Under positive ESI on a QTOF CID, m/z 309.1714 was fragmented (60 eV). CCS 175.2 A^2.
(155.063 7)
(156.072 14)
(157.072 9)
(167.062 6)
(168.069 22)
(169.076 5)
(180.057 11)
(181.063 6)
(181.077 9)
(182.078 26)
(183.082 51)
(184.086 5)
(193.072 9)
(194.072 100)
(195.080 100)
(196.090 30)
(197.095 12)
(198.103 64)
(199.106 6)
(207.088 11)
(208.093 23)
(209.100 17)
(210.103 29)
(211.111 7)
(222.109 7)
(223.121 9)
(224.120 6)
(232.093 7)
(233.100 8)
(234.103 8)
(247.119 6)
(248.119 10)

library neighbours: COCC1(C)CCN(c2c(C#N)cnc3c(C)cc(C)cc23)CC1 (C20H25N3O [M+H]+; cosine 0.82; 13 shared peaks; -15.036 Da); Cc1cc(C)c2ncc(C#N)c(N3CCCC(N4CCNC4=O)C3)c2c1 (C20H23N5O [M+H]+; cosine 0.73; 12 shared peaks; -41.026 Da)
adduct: [M+H]+
formula: C18H20N4O
smiles: Cc1cc(C)c2ncc(C#N)c(N3CCC(CC(N)=O)C3)c2c1
